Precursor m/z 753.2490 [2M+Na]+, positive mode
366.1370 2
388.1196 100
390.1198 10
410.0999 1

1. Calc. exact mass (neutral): 365.1297
2. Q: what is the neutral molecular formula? C18H23NO5S
3. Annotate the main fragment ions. 388.1196 C18H23NNaO5S+
4. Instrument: Bruker timsTOF Pro 2
5. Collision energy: 40 eV
6. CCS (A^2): 265.6
